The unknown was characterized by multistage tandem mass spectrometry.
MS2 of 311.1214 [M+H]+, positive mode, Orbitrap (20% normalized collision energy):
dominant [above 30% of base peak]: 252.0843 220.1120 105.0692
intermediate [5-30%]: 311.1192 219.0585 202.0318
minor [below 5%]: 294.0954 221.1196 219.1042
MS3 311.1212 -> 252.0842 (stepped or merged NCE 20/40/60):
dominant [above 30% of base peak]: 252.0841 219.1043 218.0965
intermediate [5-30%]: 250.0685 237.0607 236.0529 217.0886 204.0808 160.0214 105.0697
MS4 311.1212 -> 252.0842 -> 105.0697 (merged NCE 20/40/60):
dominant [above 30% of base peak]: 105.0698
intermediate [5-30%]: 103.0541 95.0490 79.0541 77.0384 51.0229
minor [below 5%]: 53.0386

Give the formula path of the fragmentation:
C18H19N2OS+ -(C2H5NO)-> C16H14NS+ -(C8H5NS)-> C8H9+
{"formula": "C18H18N2OS", "smiles": "Cc1ccccc1Cn1cc(SCC(N)=O)c2ccccc21"}
